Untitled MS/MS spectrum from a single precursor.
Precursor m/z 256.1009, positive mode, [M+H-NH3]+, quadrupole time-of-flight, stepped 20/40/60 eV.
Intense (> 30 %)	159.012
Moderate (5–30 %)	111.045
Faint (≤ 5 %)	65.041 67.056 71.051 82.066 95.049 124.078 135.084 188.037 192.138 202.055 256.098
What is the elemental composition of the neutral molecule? C12H20N2O3S. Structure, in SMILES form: Cc1cc(S(=O)(=O)N2CCC(N)CC2C)c(C)o1.
